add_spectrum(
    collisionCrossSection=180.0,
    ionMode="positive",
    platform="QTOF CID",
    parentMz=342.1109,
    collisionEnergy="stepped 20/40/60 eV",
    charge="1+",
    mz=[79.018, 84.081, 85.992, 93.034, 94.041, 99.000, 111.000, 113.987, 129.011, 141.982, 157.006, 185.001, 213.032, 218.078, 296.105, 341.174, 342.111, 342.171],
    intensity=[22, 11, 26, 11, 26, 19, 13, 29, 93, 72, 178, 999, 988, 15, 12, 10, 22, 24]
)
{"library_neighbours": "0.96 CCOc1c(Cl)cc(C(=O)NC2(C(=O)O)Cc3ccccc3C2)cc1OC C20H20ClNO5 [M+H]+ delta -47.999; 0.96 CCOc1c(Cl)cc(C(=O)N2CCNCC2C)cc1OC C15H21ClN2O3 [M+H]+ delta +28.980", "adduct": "[M+H]+", "neutral_mass": "341.1030", "candidate_formulas": "C11H17F2N3O7 (+0.5 ppm), C8H17F5N5O2P (-1.1 ppm), C16H20ClNO5 (+1.8 ppm), C10H15F4N7S (-2.8 ppm), C14H17ClFN5O2 (-5.4 ppm); 74 CHNOPSFCl formulas within 10 ppm", "formula": "C16H20ClNO5", "groups": "carboxylic acid; amide; methoxy; benzene ring; piperidine; aryl chloride", "smiles": "CCOc1c(Cl)cc(C(=O)N2CCCCC2C(=O)O)cc1OC"}
